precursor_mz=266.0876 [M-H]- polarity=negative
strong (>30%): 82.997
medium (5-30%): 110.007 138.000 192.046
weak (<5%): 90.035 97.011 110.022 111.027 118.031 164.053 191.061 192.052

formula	C13H17NO3S
precursor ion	C13H16NO3S-
fragments	192.052 C10H10NOS-, 110.007 C5H4NS-, 90.035 C6H4N-, 82.997 C4H3S-
smiles	O=C(O)CCC1CCCN(C(=O)c2ccsc2)C1
name	3-[1-(thiophene-3-carbonyl)piperidin-3-yl]propanoic acid
instrument	Bruker timsTOF Pro 2
collision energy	60 eV
ccs	163.4
